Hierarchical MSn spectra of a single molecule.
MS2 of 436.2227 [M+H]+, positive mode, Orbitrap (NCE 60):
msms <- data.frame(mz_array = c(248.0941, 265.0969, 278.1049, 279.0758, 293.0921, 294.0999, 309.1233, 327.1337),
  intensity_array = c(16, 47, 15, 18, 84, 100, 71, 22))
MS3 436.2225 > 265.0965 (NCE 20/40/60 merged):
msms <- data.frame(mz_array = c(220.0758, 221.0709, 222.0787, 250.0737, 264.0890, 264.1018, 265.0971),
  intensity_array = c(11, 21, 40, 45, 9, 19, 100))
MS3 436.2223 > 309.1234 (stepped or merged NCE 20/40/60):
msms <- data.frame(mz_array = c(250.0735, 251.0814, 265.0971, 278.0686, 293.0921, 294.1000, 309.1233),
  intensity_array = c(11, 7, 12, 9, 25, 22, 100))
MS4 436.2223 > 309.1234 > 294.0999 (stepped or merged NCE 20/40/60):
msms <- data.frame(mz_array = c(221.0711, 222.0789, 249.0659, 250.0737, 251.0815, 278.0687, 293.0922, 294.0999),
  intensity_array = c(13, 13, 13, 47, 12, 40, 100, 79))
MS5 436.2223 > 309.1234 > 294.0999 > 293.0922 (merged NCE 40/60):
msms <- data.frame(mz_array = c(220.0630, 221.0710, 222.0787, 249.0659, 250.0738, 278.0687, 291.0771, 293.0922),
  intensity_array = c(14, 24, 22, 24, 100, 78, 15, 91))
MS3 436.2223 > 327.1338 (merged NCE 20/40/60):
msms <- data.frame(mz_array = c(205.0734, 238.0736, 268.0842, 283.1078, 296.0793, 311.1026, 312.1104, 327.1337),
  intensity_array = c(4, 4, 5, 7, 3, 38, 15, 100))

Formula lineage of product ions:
C25H30N3O4+ -(C9H17NO2)-> C16H13N2O2+
C25H30N3O4+ -(C7H13NO)-> C18H17N2O3+ -(CH3)-> C17H14N2O3+ -(H)-> C17H13N2O3+
1. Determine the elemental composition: C25H29N3O4
2. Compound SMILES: COc1ccc(Nc2cc(C(=O)N3CCCC(C)C3)nc3cc(OC)c(OC)cc23)cc1
3. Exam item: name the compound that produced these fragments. 6,7-DIMETHOXY-N-(4-METHOXYPHENYL)-2-(3-METHYLPIPERIDINE-1-CARBONYL)QUINOLIN-4-AMINE
